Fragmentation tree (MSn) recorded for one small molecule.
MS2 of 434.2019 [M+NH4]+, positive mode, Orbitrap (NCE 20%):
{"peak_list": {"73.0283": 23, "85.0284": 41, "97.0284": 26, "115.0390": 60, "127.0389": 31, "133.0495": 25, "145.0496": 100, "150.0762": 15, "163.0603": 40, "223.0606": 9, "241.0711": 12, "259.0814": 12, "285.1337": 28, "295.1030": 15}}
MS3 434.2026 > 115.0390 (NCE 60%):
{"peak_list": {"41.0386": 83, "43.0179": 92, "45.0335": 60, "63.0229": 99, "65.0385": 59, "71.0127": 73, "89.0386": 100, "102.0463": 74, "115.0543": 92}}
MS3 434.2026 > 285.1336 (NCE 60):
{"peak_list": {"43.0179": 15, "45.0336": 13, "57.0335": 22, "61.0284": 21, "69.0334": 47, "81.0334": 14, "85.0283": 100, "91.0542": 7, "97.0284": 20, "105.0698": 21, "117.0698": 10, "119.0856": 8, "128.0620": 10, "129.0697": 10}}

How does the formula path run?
C19H32NO10+ -(C14H25NO7)-> C5H7O3+
C19H32NO10+ -(C5H11NO4)-> C14H21O6+
Candidate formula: C19H28O10. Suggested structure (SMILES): OC1COC(OC2C(OCCc3ccccc3)OC(CO)C(O)C2O)C(O)C1O.
